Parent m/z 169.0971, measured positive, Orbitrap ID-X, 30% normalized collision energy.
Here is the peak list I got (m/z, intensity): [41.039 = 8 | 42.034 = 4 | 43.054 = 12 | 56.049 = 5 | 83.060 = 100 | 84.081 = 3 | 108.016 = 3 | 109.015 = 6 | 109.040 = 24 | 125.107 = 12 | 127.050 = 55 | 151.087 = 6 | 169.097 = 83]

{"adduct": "[M+H]+", "precursor_ion": "C8H13N2O2+", "fragments": "127.050 C5H7N2O2+; 109.040 C5H5N2O+; 83.060 C4H7N2+", "formula": "C8H12N2O2", "rdbe": "4", "smiles": "CC(C)c1c(C(=O)O)cnn1C", "name": "1-methyl-5-(propan-2-yl)-1H-pyrazole-4-carboxylic acid"}
